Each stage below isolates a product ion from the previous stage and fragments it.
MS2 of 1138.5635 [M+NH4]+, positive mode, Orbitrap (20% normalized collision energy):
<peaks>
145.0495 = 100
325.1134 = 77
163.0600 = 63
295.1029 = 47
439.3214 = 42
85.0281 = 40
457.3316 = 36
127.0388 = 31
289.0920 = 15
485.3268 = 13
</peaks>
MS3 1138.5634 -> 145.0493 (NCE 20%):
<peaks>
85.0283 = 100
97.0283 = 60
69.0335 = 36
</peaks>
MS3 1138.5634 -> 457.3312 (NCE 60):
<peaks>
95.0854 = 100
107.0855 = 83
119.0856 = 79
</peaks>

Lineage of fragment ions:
C53H88NO25+ -(C47H79NO21)-> C6H9O4+
Give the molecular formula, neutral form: C53H84O25. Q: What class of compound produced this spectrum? Terpene glycosides. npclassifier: Terpenoids > Triterpenoids. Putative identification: Saponarioside G. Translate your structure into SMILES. CC1(C)CCC2(C(=O)OC3OC(COC4OC(CO)C(O)C(O)C4O)C(O)C(OC4OC(CO)C(O)C(O)C4O)C3O)C(O)CC3(C)C(=CCC4C5(C)CCC(OC6OCC(O)C(O)C6O)C(C)(C(=O)O)C5CCC43C)C2C1.
